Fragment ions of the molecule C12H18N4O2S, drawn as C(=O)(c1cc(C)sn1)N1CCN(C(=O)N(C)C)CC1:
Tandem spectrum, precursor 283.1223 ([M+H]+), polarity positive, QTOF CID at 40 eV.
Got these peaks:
mz=126.001 int=1.000 C5H4NOS+ | mz=72.044 int=0.397 C3H6NO+ | mz=98.006 int=0.370 C4H4NS+ | mz=70.995 int=0.034
